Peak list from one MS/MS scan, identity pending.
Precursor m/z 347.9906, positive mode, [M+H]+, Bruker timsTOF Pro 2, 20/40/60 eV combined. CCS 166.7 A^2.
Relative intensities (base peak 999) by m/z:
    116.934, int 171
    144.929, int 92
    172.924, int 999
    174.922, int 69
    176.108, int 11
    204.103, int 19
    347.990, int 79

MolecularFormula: C12H14BrNO4S
Compound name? 5-bromo-N-(1,1-dioxo-1lambda6-thiolan-3-yl)-N-(prop-2-en-1-yl)furan-3-carboxamide
Putative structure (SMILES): C1C(N(CC=C)C(=O)c2coc(Br)c2)CCS1(=O)=O
